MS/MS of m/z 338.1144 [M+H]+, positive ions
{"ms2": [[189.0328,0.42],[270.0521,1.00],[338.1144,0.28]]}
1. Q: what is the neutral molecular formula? C13H18F3N3O2S
2. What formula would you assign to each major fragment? 270.0521 C8H11F3N3O2S+
3. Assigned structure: O=S(=O)(c1cnc2n1CCC2)N(CC(F)(F)F)C1CCCC1
4. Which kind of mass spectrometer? Orbitrap ID-X
5. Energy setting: NCE 20
